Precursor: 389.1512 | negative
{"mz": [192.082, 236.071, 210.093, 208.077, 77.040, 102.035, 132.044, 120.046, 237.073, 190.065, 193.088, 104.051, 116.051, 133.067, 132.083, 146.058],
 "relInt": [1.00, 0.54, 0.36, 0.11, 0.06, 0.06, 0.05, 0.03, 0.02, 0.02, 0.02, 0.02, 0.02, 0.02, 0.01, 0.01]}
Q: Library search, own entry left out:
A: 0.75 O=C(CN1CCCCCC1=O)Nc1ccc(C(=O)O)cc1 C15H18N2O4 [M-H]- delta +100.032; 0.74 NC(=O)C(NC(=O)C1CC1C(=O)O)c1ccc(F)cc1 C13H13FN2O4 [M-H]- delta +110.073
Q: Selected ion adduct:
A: [M-H]-
Q: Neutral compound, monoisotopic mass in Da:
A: 390.1580
Q: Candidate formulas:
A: C16H27F4O4P (+0.4 ppm), C23H22N2O4 (+1.3 ppm), C17H31N2O2PS2 (+5.2 ppm); 124 CHNOPSFCl formulas within 10 ppm
Q: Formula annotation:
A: C23H22N2O4
Q: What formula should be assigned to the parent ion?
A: C23H21N2O4-
Q: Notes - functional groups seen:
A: amide; benzene ring; morpholine; furan
Q: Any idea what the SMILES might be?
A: O=C(NC(C(=O)N1CCOC(c2ccco2)C1)c1ccccc1)c1ccccc1
Q: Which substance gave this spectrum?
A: N-{2-[2-(furan-2-yl)morpholin-4-yl]-2-oxo-1-phenylethyl}benzamide
Q: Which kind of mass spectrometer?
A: Bruker timsTOF Pro 2
Q: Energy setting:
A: 40 eV
Q: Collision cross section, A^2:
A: 195.0
